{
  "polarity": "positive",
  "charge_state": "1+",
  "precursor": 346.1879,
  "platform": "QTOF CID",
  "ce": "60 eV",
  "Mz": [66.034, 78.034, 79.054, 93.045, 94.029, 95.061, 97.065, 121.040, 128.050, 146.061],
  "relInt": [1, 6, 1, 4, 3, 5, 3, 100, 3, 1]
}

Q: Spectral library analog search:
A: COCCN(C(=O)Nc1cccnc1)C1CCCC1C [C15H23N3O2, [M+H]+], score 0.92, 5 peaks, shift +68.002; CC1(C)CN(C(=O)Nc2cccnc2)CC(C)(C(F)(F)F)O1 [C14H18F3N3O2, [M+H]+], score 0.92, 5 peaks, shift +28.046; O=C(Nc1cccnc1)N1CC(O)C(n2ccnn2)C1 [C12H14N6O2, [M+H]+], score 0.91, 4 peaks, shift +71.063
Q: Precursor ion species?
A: [M+H]+
Q: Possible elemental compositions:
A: C9H25ClFN9O2 (+0.7 ppm), C10H29ClN7O2P (-0.8 ppm), C17H23N5O3 (+1.5 ppm), C15H28N3O4P (-3.2 ppm); 37 CHNOPSFCl formulas within 10 ppm
Q: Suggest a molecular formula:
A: C17H23N5O3
Q: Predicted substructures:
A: urea, pyridine
Q: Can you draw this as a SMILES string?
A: CC(C)c1noc(C(NC(=O)Nc2cccnc2)C2CCOCC2)n1
